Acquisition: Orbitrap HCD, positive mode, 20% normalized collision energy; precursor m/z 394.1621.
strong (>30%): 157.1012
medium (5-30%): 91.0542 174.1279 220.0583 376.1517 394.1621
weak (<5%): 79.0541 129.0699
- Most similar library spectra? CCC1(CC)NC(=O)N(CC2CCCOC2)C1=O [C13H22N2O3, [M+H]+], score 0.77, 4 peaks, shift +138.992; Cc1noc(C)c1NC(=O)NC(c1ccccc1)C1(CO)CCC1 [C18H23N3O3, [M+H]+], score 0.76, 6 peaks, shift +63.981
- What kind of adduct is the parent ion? [M+H]+
- State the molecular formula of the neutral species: C21H22F3NO3
- Neutral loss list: H2O (water) to 376.1517
- Annotation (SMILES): C1CC(NC(=O)Cc2ccc(OC(F)(F)F)cc2)CCC1(O)c1ccccc1
